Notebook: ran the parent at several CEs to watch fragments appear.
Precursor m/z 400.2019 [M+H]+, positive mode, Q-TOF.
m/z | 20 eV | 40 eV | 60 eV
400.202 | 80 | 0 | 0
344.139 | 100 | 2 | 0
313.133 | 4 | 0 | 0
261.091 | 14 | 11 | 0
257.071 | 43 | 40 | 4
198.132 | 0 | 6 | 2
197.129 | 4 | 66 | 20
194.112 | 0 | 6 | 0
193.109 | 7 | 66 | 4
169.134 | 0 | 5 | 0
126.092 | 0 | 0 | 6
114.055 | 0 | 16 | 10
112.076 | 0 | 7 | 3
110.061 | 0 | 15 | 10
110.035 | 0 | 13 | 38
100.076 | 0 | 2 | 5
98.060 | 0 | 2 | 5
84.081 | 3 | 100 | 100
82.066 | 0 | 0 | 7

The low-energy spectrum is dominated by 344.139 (C13H22N5O4S+), the high-energy spectrum by 84.081 (C5H10N+).
1. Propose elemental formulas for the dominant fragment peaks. 344.139 C13H22N5O4S+; 261.091 C10H17N2O4S+; 257.071 C9H13N4O3S+; 193.109 C9H13N4O+; 110.061 C6H8NO+; 110.035 C4H4N3O+; 84.081 C5H10N+
2. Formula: C17H29N5O4S
3. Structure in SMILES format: O=S(=O)(C1CCCN(C(=O)Nc2cnn(C(C)(C)C)c2)C1)N1CCOCC1
4. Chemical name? N-(1-tert-butyl-1H-pyrazol-4-yl)-3-(morpholine-4-sulfonyl)piperidine-1-carboxamide
